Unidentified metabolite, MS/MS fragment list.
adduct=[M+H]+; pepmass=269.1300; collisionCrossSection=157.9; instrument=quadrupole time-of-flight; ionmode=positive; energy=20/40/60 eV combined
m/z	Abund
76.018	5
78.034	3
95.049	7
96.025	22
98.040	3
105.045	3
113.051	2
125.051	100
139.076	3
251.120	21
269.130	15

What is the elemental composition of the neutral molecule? C13H17FN2O3. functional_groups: carboxylic acid; aniline nitrogen; pyridine; aryl fluoride. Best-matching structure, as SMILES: O=C(O)C(CNc1ncccc1F)C1CCOCC1. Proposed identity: 3-[(3-fluoropyridin-2-yl)amino]-2-(oxan-4-yl)propanoic acid.
